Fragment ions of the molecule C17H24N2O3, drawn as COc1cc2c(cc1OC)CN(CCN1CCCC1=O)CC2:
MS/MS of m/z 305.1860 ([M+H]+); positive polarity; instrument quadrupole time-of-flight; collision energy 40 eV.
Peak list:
69.034 3 C4H5O+
84.081 5 C5H10N+
112.076 100 C6H10NO+
141.103 8 C7H13N2O+
164.083 3 C10H12O2+
165.091 2 C10H13O2+
